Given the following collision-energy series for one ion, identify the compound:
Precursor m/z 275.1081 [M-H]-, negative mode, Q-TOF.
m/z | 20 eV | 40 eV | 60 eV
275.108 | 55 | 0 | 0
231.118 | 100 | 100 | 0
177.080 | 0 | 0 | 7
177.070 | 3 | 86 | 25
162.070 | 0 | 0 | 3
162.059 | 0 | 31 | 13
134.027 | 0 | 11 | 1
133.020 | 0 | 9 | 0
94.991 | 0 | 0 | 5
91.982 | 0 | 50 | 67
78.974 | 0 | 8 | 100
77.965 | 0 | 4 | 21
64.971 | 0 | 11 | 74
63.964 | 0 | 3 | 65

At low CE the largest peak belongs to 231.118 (C10H19N2O2S-); by high CE, 78.974 (HNO2S-) is largest.
formula: C11H20N2O4S
smiles: CC1CCCN(S(=O)(=O)N2CCC(C(=O)O)C2)C1
